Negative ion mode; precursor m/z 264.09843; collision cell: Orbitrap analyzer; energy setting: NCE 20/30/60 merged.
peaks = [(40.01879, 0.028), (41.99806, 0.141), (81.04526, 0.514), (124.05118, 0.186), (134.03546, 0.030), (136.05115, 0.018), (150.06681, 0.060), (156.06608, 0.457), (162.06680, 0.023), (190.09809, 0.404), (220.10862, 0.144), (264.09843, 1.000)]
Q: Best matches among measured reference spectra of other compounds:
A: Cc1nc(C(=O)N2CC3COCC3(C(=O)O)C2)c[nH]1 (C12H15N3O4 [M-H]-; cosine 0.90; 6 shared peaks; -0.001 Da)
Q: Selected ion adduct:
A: [M-H]-
Q: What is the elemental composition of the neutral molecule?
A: C12H15N3O4
Q: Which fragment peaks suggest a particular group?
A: 41.99806 = cyanate
Q: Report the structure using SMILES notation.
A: Cc1[nH]ncc1C(=O)N1CC2COCC2(C(=O)O)C1
